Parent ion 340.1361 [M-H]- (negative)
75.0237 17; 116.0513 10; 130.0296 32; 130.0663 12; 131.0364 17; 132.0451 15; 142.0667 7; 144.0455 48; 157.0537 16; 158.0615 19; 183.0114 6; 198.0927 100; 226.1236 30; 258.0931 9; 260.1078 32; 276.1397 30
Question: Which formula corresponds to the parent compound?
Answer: C20H20FNO3
Question: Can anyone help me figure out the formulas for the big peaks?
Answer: 276.1397 C19H18NO-; 260.1078 C18H14NO-; 198.0927 C13H12NO-; 144.0455 C9H6NO-; 130.0296 C8H4NO-
Question: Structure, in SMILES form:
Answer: CC1(c2ccccc2)CCCN(C(=O)c2ccc(C(=O)O)cc2F)C1
Question: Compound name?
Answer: 3-fluoro-4-(3-methyl-3-phenylpiperidine-1-carbonyl)benzoic acid
Question: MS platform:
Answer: Bruker timsTOF Pro 2
Question: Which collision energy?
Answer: 60 eV
Question: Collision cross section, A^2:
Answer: 191.0
